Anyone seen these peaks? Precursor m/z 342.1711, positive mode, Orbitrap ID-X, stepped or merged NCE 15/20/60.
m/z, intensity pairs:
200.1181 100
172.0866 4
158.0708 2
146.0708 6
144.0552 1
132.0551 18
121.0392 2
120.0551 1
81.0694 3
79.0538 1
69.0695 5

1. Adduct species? [M+H]+
2. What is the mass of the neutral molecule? 341.1652
3. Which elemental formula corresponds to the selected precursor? C18H21FN5O+
4. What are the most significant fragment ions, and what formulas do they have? 200.1181 C12H14N3+; 146.0708 C8H8N3+; 132.0551 C7H6N3+
5. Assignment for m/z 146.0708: C8H8N3+
6. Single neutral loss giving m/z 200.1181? C6H7FN2O
7. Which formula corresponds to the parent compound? C18H20FN5O
8. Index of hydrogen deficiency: 11
9. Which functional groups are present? nitrile, pyridine, piperidine, pyrimidine, aryl fluoride
10. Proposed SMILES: Cc1nc(C)c(F)c(OCC2CCN(c3cc(C#N)ccn3)CC2)n1
